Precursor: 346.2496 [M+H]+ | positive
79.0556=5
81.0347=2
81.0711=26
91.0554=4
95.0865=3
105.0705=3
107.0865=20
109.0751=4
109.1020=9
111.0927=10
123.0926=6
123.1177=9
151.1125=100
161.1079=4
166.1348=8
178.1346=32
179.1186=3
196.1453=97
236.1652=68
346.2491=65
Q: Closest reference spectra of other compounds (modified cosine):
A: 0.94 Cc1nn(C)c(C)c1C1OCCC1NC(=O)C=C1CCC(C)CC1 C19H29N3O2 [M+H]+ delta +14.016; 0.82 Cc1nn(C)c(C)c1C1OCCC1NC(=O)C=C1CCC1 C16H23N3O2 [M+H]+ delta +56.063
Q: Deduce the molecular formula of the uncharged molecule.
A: C20H31N3O2
Q: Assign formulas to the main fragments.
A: 236.1652 C14H22NO2+, 196.1453 C10H18N3O+, 151.1125 C10H15O+
Q: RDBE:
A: 7
Q: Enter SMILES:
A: Cc1nn(C)c(C)c1C1OCCC1NC(=O)C=C1CCC(C)(C)CC1
Q: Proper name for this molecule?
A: 2-(4,4-dimethylcyclohexylidene)-N-[(2R,3S)-2-(1,3,5-trimethyl-1H-pyrazol-4-yl)oxolan-3-yl]acetamide
Q: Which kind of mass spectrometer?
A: Bruker timsTOF Pro 2
Q: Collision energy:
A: stepped 20/40/60 eV
Q: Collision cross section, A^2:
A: 193.0
